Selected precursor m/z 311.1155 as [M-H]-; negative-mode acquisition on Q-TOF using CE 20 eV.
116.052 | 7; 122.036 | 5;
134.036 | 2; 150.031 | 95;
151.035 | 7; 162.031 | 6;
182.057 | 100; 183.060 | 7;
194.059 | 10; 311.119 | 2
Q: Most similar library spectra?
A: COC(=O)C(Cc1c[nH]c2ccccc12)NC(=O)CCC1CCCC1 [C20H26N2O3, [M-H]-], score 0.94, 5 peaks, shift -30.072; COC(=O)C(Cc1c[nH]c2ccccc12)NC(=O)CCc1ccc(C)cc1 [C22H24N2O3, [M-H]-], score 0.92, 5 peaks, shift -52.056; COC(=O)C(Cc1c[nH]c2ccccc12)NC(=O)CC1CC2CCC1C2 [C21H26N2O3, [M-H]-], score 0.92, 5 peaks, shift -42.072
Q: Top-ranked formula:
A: C16H16N4O3
Q: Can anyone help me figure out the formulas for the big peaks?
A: 194.059 C8H8N3O3-, 182.057 C7H8N3O3-, 162.031 C7H4N3O2-, 150.031 C6H4N3O2-, 122.036 C5H4N3O-, 116.052 C8H6N-
Q: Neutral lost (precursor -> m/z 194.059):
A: C8H7N
Q: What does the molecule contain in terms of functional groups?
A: ester; amide; methoxy; benzene ring; indole; pyrazole
Q: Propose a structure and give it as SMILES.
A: COC(=O)C(Cc1c[nH]c2ccccc12)NC(=O)c1cc[nH]n1
